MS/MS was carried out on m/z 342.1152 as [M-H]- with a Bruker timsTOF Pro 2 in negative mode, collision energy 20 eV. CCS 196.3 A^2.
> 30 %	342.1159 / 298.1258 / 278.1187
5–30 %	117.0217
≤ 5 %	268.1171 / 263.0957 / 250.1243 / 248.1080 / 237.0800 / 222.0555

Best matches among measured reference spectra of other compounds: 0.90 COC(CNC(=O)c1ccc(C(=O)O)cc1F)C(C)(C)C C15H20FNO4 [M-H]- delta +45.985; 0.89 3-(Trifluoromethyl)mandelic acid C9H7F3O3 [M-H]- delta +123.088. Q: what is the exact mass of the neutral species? 343.1220. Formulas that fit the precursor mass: C12H24ClFN3O3P (-0.9 ppm), C19H18FNO4 (+1.4 ppm), C17H20F3NOS (+2.1 ppm), C7H18F5N7OS (+3.2 ppm), C22H17NO3 (+4.8 ppm); 66 CHNOPSFCl formulas within 10 ppm. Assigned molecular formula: C19H18FNO4. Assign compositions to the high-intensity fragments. 298.1258 C18H17FNO2-; 278.1187 C18H16NO2-; 237.0800 C15H11NO2-; 117.0217 C7H3NO-. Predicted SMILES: c1cc(C(=O)NC(c2ccc(OC)cc2)C2CC2)c(F)cc1C(=O)O.
